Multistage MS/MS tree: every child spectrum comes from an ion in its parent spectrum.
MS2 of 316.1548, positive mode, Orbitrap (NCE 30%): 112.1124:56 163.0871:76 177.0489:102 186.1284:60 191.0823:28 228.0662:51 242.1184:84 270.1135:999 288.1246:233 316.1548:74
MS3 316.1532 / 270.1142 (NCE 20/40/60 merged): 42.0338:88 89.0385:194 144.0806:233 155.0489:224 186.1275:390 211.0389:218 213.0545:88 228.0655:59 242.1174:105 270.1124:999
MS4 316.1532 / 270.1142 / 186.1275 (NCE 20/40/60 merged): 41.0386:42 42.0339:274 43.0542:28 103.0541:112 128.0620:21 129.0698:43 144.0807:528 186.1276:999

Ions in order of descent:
C18H22NO4+, minus C2H6O gives C16H16NO3+, minus C3O3 gives C13H16N+
What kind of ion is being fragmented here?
[M+H]+
Chemical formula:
C18H21NO4
Output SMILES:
CCCn1c(C)c(C(=O)OCC)c(O)c(-c2ccccc2)c1=O
State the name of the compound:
ethyl 4-hydroxy-2-methyl-6-oxo-5-phenyl-1-propyl-1,6-dihydro-3-pyridinecarboxylate
